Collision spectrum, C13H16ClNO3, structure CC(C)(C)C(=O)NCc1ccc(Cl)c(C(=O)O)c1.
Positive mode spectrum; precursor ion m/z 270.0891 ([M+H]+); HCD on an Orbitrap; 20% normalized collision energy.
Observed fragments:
**minor (below 5%)** 57.070 [C4H9+]
**intermediate (5-30%)** 169.005 [C8H6ClO2+]
**dominant (above 30% of base peak)** 270.089 [C13H17ClNO3+], 252.078 [C13H15ClNO2+]
